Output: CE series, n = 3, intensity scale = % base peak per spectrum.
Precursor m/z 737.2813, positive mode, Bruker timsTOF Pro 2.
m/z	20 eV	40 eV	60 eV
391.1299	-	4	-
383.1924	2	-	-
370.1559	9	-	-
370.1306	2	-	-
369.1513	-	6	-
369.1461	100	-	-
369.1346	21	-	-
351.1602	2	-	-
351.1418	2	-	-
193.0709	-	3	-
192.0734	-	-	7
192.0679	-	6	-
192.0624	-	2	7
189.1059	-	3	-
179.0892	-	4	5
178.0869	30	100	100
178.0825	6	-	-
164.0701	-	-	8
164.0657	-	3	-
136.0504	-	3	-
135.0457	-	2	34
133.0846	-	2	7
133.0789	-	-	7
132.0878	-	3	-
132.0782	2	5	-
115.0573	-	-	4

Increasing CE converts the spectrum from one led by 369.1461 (C20H21N2O5+) to one led by 178.0869 (C10H12NO2+).
State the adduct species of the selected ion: [2M+H]+. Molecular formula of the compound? C20H20N2O5. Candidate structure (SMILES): COc1cccc(C(=O)NCC(=O)N2CCc3ccccc3C2C(=O)O)c1.
